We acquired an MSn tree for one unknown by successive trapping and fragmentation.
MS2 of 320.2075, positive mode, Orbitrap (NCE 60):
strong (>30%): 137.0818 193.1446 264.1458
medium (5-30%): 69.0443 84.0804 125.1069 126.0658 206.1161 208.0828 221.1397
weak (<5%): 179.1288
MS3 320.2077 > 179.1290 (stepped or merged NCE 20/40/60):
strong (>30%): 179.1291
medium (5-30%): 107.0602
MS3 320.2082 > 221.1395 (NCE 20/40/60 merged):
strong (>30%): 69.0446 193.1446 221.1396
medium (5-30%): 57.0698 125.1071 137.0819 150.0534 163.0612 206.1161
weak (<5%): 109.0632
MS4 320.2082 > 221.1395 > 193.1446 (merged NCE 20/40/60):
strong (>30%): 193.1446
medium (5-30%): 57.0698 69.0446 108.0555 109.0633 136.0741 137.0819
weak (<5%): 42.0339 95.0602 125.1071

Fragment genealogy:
C16H26N5O2+ -(C7H11NO2)-> C9H15N4+
C16H26N5O2+ -(C5H9NO)-> C11H17N4O+ -(CO)-> C10H17N4+
Q: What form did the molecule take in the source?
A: [M+H]+
Q: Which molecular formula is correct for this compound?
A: C16H25N5O2
Q: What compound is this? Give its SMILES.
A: CC(C)CN1CCn2c1nc1c2c(=O)n(CC(C)C)c(=O)n1C
